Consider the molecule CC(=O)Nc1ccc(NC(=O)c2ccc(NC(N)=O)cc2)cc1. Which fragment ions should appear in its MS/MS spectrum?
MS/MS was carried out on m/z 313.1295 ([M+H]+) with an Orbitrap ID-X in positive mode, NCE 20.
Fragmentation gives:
* 94.065 3 C6H8N+
* 120.044 45 C7H6NO+
* 146.024 3 C8H4NO2+
* 163.050 11 C8H7N2O2+
* 254.093 3 C14H12N3O2+
* 270.124 100 C15H16N3O2+
* 271.119 32 C14H15N4O2+
* 296.103 16 C16H14N3O3+
